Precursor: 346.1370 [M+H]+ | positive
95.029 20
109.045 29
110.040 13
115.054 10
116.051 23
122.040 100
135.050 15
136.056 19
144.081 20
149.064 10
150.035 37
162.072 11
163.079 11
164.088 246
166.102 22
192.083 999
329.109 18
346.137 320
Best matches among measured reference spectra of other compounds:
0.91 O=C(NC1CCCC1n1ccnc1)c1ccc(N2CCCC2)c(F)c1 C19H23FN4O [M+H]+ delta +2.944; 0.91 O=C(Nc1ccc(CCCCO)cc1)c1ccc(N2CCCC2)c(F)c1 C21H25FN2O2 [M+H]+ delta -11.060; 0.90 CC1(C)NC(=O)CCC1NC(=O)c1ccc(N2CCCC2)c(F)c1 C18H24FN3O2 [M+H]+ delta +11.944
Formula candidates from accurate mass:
C18H17F2N3O2 (+2.4 ppm), C10H22ClF2N7S (-4.9 ppm), C10H25Cl2N7S (+8.1 ppm), C11H22F2N3O5P (+9.3 ppm); 65 CHNOPSFCl formulas within 10 ppm
Which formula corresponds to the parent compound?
C18H17F2N3O2
What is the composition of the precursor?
C18H18F2N3O2+
Formula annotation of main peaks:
150.035 C8H5FNO+; 122.040 C7H5FN+
Which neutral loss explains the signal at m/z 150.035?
C10H13FN2O
Structural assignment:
NC(=O)c1ccc(NC(=O)c2ccc(N3CCCC3)c(F)c2)cc1F
MS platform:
Bruker timsTOF Pro 2
CE:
20/40/60 eV combined
Collision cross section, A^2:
185.3
